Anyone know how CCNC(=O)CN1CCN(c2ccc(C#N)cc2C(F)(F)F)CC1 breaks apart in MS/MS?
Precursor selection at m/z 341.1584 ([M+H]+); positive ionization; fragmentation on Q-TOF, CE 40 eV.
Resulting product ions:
70.066 / 40 = C4H8N+; 98.084 / 45 = C5H10N2+; 197.033 / 436 = C9H4F3N2+; 199.111 / 137; 205.058 / 124; 225.064 / 1000 = C11H8F3N2+; 253.083 / 502; 268.106 / 917 = C13H13F3N3+
Collision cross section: 182.5
